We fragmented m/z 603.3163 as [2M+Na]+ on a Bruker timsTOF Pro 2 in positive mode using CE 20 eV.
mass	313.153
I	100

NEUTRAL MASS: 290.1630
FORMULA: C16H22N2O3
FRAGMENTS: 313.153 C16H22N2NaO3+
